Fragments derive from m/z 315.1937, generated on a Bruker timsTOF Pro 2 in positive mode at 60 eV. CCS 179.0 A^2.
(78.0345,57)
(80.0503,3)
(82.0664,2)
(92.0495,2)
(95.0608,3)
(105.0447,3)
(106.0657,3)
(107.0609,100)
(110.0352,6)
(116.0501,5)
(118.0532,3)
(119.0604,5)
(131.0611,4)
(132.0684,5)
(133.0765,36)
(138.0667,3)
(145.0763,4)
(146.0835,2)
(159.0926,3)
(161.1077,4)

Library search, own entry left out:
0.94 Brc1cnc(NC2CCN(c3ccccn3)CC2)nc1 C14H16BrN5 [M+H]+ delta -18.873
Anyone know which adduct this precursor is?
[M+H]+
Candidate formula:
C16H22N6O
Report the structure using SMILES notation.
CCn1cc(NC(=O)NC2CCN(c3ccccn3)CC2)cn1
